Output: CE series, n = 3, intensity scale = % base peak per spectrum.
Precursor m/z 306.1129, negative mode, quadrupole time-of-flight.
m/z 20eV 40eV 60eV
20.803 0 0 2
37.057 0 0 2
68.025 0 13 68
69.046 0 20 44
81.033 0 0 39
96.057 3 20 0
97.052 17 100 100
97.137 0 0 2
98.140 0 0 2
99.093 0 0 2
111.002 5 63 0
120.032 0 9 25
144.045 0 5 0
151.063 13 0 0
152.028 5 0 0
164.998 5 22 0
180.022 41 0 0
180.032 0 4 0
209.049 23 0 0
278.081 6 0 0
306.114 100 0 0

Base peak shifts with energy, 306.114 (C14H17ClN5O-) first, then 97.052 (C3H5N4-) at the top of the ramp.
- Adduct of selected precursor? [M-H]-
- Give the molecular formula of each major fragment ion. 209.049 C10H10ClN2O-; 180.022 C9H7ClNO-; 151.063 C6H7N4O-; 120.032 C4H2N5-; 111.002 C6H4Cl-; 97.052 C3H5N4-; 96.057 C4H6N3-; 69.046 C3H5N2-
- What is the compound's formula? C14H18ClN5O
- SMILES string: C(NC(=O)NC(C)c1ccc(Cl)cc1)c1ncnn1CC
- Chemical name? 1-[(1R)-1-(4-chlorophenyl)ethyl]-3-[(1-ethyl-1H-1,2,4-triazol-5-yl)methyl]urea
